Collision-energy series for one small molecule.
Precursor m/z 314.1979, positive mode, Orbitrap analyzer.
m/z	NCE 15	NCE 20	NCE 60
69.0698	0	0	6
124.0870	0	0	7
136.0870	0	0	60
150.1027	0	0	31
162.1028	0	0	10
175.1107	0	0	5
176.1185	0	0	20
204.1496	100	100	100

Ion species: [M+H]+
Annotated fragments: 204.1496 C12H18N3+, 176.1185 C10H14N3+, 162.1028 C9H12N3+, 150.1027 C8H12N3+, 136.0870 C7H10N3+
Molecular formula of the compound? C17H23N5O
Enter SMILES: CCc1cnc(N2CCC(COc3ccc(C)nn3)CC2)nc1
